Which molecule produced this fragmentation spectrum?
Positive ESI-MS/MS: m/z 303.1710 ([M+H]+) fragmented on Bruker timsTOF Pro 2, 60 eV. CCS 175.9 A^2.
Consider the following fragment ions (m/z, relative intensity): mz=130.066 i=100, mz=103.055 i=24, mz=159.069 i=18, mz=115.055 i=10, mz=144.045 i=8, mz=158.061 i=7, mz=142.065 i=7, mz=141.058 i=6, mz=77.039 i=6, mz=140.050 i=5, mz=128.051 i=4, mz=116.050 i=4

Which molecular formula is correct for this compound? C17H22N2O3
Translate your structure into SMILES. Cc1c(C(=O)NCC(C)(O)C(C)C)c2ccccc2[nH]c1=O
